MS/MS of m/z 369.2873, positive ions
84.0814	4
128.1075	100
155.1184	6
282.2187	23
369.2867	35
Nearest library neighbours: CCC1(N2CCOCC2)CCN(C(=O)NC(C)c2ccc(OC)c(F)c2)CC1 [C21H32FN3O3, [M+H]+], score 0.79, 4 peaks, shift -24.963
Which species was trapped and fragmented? [M+H]+
Uncharged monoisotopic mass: 368.2787
Formulas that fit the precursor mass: C19H36N4O3 (+3.5 ppm), C19H36F4N2 (-3.9 ppm), C17H38F2N4S (+4.1 ppm), C24H36N2O (-7.4 ppm); 13 CHNOPSFCl formulas within 10 ppm
What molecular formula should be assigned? C19H36N4O3
Which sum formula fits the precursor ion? C19H37N4O3+
Top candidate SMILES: CN1CCC(CNC(=O)C(C)(C)N2CCOCC2)(N2CCOCC2)CC1
Which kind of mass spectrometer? Bruker timsTOF Pro 2
Collision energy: stepped 20/40/60 eV
Collision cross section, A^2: 188.4
